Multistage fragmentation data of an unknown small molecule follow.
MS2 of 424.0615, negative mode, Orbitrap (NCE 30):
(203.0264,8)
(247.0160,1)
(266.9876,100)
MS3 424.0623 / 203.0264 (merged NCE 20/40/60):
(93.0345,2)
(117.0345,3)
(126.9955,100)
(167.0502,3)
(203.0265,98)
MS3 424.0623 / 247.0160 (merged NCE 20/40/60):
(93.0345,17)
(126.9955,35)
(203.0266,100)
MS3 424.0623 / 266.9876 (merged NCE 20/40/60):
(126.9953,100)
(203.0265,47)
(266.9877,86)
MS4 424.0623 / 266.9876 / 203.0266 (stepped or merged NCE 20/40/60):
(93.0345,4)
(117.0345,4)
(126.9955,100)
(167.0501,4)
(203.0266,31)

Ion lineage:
C19H19ClNO6S-, minus C7H11NO5S gives C12H8ClO-
C19H19ClNO6S-, minus C7H11NO3 gives C12H8ClO3S-, minus O2S gives C12H8ClO-
Which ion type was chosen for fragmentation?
[M-H]-
Formula:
C19H20ClNO6S
Identify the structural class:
Diphenylethers
SMILES:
O=C(NO)C1(CS(=O)(=O)c2ccc(Oc3ccc(Cl)cc3)cc2)CCOCC1
